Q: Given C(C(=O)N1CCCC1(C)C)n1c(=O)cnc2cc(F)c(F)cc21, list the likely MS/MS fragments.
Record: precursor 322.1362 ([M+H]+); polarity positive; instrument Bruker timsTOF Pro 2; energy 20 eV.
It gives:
83.0863 ... 0.05
100.1127 ... 0.38
167.0421 ... 0.05
195.0369 ... 0.14
223.0321 ... 1.00
Ion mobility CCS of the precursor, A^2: 170.8
